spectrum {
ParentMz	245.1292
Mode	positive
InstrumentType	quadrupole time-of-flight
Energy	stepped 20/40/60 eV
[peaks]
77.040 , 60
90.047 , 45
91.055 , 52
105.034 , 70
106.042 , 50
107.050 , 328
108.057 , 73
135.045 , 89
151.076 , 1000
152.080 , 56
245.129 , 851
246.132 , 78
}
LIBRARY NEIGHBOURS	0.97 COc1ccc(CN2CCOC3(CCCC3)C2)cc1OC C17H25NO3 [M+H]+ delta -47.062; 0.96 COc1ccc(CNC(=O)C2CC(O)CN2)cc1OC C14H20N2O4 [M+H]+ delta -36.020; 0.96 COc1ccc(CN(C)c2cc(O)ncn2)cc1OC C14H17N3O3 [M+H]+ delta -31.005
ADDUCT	[M+H]+
FORMULA	C14H16N2O2
SMILES	COc1ccc(CNc2cccnc2)cc1OC
